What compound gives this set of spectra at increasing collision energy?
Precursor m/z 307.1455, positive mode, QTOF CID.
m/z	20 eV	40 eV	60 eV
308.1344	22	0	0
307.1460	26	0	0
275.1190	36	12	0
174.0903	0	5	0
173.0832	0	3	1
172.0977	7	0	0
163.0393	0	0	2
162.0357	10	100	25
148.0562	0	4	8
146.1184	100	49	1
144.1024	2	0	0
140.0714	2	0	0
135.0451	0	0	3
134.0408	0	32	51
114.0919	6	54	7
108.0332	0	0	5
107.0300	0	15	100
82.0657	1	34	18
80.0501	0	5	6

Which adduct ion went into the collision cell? [M+H]+. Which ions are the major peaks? 275.1190 C15H16FN2O2+; 162.0357 C9H5FNO+; 146.1184 C7H16NO2+; 134.0408 C8H5FN+; 114.0919 C6H12NO+; 82.0657 C5H8N+. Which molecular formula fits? C16H19FN2O3. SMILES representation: COCC1CC(OC)CN1C(=O)c1cc2c(F)cccc2[nH]1.
